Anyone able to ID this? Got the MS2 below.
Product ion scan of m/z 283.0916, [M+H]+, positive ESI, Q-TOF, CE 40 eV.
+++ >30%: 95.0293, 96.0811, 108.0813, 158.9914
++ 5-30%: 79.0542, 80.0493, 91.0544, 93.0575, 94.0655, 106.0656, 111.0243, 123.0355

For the [M+H]+ case the neutral comes to 283.0916 - 1.0073 = 282.0843 Da.
There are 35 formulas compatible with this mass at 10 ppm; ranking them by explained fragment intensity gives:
C13H15FN2O2S +1.8 ppm, 100%
C10H16F2N2O3S -2.3 ppm, 96%
C8H16ClFN6S +4.8 ppm, 96%
C10H13F3N2O4 +5.6 ppm, 96%
C16H14N2OS +5.8 ppm, 96%
C13H15FN2O2S was retained as the molecular formula: +1.8 ppm, RDBE 7, best fragment agreement.
Given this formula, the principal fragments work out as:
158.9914 C6H4FO2S+, loss of C7H12N2
108.0813 C7H10N+, loss of C6H6FNO2S
106.0656 C7H8N+, loss of C6H8FNO2S
96.0811 C6H10N+, loss of C7H6FNO2S
95.0293 C6H4F+, loss of C7H12N2O2S
94.0655 C6H8N+, loss of C7H8FNO2S
93.0575 C6H7N+, loss of C7H9FNO2S
80.0493 C5H6N+, loss of C8H10FNO2S
79.0542 C6H7+, loss of C7H9FN2O2S
Fragment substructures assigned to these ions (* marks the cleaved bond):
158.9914 *S(=O)(=O)c1ccccc1F
96.0811 *CCN(*)CC1CC1
95.0293 *c1ccccc1F
94.0655 *CCN(*)CC1CC1
Compound: N-(2-cyanoethyl)-N-(cyclopropylmethyl)-2-fluorobenzene-1-sulfonamide. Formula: C13H15FN2O2S. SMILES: N#CCCN(CC1CC1)S(=O)(=O)c1ccccc1F.
